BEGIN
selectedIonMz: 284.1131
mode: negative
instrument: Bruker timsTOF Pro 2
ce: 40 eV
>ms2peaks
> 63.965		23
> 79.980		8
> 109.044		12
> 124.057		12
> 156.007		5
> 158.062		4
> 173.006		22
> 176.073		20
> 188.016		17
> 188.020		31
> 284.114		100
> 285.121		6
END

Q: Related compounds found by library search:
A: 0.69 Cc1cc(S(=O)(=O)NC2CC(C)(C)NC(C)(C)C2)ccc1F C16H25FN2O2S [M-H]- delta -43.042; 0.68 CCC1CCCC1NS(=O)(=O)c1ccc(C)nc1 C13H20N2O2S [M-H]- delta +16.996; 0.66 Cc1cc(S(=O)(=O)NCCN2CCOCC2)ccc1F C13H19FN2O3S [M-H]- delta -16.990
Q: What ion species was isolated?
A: [M-H]-
Q: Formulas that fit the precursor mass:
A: C14H20FNO2S (+1.7 ppm), C17H19NOS (+5.8 ppm), C10H20FNO7 (-7.0 ppm), C7H17F2N7OS (+7.2 ppm), C9H23N3O3S2 (+8.0 ppm); 19 CHNOPSFCl formulas within 10 ppm
Q: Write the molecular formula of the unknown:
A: C14H20FNO2S
Q: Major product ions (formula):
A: 188.020 C7H7FNO2S-; 176.073 C7H14NO2S-; 79.980 H2NO2S-
Q: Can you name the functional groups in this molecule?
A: sulfonamide; benzene ring; aryl fluoride
Q: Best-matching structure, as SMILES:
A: Cc1cc(S(=O)(=O)NC2CCCCC2C)ccc1F
